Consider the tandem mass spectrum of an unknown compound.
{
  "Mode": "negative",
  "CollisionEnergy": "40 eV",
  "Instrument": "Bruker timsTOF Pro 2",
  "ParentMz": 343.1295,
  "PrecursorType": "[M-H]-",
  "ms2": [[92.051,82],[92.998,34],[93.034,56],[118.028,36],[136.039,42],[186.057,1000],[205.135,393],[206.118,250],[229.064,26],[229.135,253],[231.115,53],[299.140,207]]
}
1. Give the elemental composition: C18H20N2O5
2. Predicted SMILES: CCC(C)(C)NC(=O)c1ccc(NC(=O)c2ccc(C(=O)O)o2)cc1
